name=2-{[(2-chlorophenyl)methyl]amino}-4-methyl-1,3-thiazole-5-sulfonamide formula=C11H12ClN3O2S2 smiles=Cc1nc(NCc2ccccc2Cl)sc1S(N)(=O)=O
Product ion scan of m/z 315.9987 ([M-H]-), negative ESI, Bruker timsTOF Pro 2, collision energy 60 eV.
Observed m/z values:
79.9803; 1000 = H2NO2S-
63.9618; 114 = O2S-
77.9645; 75 = NO2S-
61.9702; 55 = NOS-
112.0089; 31 = C6H5Cl-
